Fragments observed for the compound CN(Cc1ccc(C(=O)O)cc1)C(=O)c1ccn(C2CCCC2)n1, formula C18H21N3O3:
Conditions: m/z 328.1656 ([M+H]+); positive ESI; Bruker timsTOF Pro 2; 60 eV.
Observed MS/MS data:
- small: 79.0545 [C6H7+]; 81.0451 [C4H5N2+]
- medium: 77.0389 [C6H5+]; 135.0449 [C8H7O2+]
- large: 95.0246 [C4H3N2O+]; 107.0500 [C7H7O+]
